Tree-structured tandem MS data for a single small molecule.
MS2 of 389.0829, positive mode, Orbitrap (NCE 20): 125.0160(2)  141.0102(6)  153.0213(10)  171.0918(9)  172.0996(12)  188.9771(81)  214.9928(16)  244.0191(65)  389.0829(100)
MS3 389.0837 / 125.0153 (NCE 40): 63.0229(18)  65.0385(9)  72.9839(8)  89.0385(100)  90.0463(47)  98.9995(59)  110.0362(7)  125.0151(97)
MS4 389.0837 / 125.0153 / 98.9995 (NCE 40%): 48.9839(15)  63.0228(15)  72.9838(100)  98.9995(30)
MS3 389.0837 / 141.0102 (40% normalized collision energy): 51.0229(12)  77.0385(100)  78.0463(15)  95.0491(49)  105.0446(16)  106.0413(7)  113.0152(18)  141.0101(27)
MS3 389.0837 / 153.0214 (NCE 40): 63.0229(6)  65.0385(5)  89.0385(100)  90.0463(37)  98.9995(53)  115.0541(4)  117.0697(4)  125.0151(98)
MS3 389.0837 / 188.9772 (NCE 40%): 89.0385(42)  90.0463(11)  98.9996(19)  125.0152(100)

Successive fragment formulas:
C18H18ClN4O2S+, minus C11H12N4O2S gives C7H6Cl+, minus C2H2 gives C5H4Cl+
C18H18ClN4O2S+, minus C11H12N4 gives C7H6ClO2S+
1. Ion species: [M+H]+
2. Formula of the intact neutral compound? C18H17ClN4O2S
3. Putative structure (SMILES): Cc1ccc(Cl)cc1S(=O)(=O)N1CC(n2cc(-c3ccccc3)nn2)C1
